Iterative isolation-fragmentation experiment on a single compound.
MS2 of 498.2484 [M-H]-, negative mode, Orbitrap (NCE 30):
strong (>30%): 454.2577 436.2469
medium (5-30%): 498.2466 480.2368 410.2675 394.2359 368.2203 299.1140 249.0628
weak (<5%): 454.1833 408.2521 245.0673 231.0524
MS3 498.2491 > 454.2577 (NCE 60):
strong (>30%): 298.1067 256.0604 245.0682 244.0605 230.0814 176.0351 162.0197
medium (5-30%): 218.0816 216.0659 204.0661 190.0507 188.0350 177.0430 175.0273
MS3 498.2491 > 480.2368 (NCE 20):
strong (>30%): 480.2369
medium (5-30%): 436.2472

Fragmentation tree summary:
C28H36NO7- -(CO2)-> C27H36NO5-
C28H36NO7- -(H2O)-> C28H34NO6-
Formula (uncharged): C28H37NO7
Top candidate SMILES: CC(C)=CCCC(C)=CCCC(C)=CCc1c(O)cc2c(c1O)CN(C(CCC(=O)O)C(=O)O)C2=O
